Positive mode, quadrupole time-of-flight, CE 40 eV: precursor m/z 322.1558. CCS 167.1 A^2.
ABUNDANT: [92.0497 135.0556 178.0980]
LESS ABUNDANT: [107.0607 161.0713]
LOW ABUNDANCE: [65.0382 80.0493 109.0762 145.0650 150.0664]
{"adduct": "[M+H]+", "precursor_ion": "C19H20N3O2+", "fragments": "178.0980 C9H12N3O+, 161.0713 C9H9N2O+, 135.0556 C7H7N2O+, 107.0607 C6H7N2+, 92.0497 C6H6N+", "formula": "C19H19N3O2", "smiles": "O=C(NCCOc1ccc2ccccc2c1)NCc1cccnc1", "name": "3-[2-(naphthalen-2-yloxy)ethyl]-1-[(pyridin-3-yl)methyl]urea"}
